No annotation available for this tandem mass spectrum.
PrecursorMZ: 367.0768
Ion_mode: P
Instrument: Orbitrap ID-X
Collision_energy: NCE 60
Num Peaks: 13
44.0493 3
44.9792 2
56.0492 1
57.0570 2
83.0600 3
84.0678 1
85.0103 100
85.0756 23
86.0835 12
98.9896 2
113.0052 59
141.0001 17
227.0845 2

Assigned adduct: [M+H]+. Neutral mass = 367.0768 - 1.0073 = 366.0695 Da.
Searched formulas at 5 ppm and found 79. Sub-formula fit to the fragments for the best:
C11H18F4N2O3S2 +0.1 ppm, 92%
C13H16F2N2O6S -0.5 ppm, 100%
C10H19N6O3PS2 -0.7 ppm, 100%
C11H19ClN6O2S2 -1.1 ppm, 100%
C16H18N2O4S2 -3.5 ppm, 100%
Parsimony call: C16H18N2O4S2 (-3.5 ppm, RDBE 9) beats C13H16F2N2O6S, which covers the fragments equally but needs more heteroatom kinds.
Sub-formulas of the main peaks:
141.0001 C6H5O2S+, loss of C10H14N2O2S
113.0052 C5H5OS+, loss of C11H14N2O3S
86.0835 C4H10N2+, loss of C12H9O4S2
85.0756 C4H9N2+, loss of C12H10O4S2
85.0103 C4H5S+, loss of C12H14N2O4S
Product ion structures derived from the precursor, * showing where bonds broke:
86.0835 *N1CCN(*)CC1
85.0756 *N1CCN(*)CC1
85.0103 *c1ccsc1
Conclusion: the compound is O=C(O)C(c1ccsc1)N1CCN(S(=O)(=O)c2ccccc2)CC1, formula C16H18N2O4S2.
